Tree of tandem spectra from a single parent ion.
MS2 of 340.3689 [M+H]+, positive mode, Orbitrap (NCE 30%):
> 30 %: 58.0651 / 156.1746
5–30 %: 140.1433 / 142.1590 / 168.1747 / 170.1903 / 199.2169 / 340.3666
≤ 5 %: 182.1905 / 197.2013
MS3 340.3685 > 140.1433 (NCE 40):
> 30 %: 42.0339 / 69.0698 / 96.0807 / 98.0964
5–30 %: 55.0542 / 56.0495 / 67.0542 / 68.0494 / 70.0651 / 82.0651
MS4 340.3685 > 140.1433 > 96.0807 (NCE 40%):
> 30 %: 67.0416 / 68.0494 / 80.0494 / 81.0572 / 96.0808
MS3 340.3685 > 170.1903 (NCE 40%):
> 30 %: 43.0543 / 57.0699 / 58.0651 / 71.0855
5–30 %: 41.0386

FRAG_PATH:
C21H46N3+ -(C12H28N2)-> C9H18N+ -(C3H8)-> C6H10N+
C21H46N3+ -(C10H22N2)-> C11H24N+
Elemental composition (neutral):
C21H45N3
Class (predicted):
Diazinanes
Any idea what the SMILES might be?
CCCCC(CC)CN1CN(CC(CC)CCCC)CC(C)(N)C1
Q: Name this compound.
hexetidine
